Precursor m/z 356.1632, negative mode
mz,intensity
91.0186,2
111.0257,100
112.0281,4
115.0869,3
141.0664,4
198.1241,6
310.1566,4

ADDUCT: [M+HCOO]-
FORMULA: C15H22FN3O3
PRECURSOR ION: C16H23FN3O5-
SMILES: c1(F)ccc(OCC(C)NC(=O)NC(C)C(=O)NCC)cc1
INSTRUMENT: Bruker timsTOF Pro 2
COLLISION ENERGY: stepped 20/40/60 eV
CCS: 187.3
